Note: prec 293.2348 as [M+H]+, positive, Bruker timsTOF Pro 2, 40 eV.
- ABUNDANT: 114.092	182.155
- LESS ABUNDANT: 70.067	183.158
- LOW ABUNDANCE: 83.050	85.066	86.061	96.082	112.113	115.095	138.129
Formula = C16H28N4O
Groups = tertiary amine
Name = N-[(4-ethyl-5-methyl-4H-1,2,4-triazol-3-yl)methyl]-N-[(oxolan-2-yl)methyl]cyclopentanamine
Smiles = CCn1c(C)nnc1CN(CC1CCCO1)C1CCCC1
